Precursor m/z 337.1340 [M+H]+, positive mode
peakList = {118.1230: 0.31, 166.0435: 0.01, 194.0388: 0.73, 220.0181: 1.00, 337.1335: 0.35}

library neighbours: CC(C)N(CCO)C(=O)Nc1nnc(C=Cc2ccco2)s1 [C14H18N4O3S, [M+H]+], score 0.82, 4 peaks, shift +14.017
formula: C15H20N4O3S
precursor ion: C15H21N4O3S+
fragments: 220.0181 C9H6N3O2S+; 194.0388 C8H8N3OS+; 118.1230 C6H16NO+
groups: alcohol, urea, furan
smiles: CC(C)(C)C(CO)NC(=O)Nc1nnc(C=Cc2ccco2)s1
instrument: Bruker timsTOF Pro 2
collision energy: 20 eV
ccs: 185.6
